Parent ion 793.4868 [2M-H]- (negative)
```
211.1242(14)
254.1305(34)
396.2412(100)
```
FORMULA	C22H31N5O2
PRECURSOR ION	C44H61N10O4-
GROUPS	alcohol; tertiary amine; urea; benzene ring; pyrrolidine; imidazole
SMILES	O=C(NC(c1nc2ccccc2[nH]1)C1CCCCC1)N1CC(N2CCC(O)C2)C1
NAME	N-[(1H-1,3-benzodiazol-2-yl)(cyclohexyl)methyl]-3-[(3R)-3-hydroxypyrrolidin-1-yl]azetidine-1-carboxamide
INSTRUMENT	Bruker timsTOF Pro 2
COLLISION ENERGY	20/40/60 eV combined
CCS	277.6
